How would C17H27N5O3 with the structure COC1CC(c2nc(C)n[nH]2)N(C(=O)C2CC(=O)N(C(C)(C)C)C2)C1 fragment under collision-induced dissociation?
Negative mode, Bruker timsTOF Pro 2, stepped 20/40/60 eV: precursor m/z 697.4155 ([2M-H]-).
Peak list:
+++ [above 30% of base peak]: 348.205 [C17H26N5O3-] | ++ [5-30%]: 316.179 [C16H22N5O2-] | + [below 5%]: 98.023 [C4H4NO2-] 183.114 [C9H15N2O2-] 183.117
